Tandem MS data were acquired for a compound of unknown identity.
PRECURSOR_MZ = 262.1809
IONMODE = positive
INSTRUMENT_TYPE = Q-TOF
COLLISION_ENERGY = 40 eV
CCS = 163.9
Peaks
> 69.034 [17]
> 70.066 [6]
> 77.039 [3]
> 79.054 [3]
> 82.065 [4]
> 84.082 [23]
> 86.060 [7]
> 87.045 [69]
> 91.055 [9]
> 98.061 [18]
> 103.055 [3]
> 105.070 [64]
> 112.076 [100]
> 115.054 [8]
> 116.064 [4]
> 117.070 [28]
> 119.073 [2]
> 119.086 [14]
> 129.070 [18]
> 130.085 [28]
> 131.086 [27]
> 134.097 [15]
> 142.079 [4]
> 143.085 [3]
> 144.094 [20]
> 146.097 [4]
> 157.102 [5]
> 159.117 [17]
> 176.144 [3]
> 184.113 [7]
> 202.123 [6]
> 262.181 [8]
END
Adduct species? [M+H]+. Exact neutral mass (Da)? 261.1729. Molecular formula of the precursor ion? C16H24NO2+. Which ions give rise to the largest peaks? 130.085 C6H12NO2+, 117.070 C9H9+, 112.076 C6H10NO+, 105.070 C8H9+, 87.045 C4H7O2+. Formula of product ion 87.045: C4H7O2+. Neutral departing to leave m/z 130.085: C10H12. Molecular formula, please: C16H23NO2. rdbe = 6. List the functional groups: carboxylic acid, tertiary amine, benzene ring, pyrrolidine. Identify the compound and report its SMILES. Cc1ccccc1C1CC(C)N(CCCC(=O)O)C1. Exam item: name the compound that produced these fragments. 4-[2-methyl-4-(2-methylphenyl)pyrrolidin-1-yl]butanoic acid.
